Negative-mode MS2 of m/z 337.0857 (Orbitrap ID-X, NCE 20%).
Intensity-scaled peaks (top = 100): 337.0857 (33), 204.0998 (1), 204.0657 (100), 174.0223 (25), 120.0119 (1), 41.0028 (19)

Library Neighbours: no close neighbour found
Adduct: [M-H]-
Formula: C15H18N2O5S
Fragments: 204.0657 C11H10NO3-; 174.0223 C6H8NO3S-; 41.0028 C2HO-
Groups: ester; amide; methoxy; sulfonamide; benzene ring
Smiles: COC(=O)c1ccc(NC(=O)C2CN(S(=O)(=O)C3CC3)C2)cc1
